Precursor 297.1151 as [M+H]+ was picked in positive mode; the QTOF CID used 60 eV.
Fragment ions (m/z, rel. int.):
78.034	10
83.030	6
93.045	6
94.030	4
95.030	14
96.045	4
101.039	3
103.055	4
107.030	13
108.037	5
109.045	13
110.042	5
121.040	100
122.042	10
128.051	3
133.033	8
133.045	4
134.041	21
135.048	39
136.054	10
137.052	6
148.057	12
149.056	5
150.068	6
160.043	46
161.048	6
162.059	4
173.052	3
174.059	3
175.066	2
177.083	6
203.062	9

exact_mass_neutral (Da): 296.1073. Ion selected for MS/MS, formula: C16H14FN4O+. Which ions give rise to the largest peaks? 203.062 C11H8FN2O+, 177.083 C10H10FN2+, 160.043 C9H5FN2+, 121.040 C6H5N2O+, 109.045 C7H6F+, 95.030 C6H4F+, 94.030 C5H4NO+, 93.045 C5H5N2+. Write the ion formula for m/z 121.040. C6H5N2O+. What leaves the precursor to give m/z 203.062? C5H6N2. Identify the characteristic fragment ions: 109.045 = fluorobenzyl. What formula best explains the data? C16H13FN4O. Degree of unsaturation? 12. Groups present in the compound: amide; benzene ring; pyridine; pyrazole; aryl fluoride. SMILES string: Cc1cc(C(=O)Nc2cccnc2)nn1-c1ccc(F)cc1.
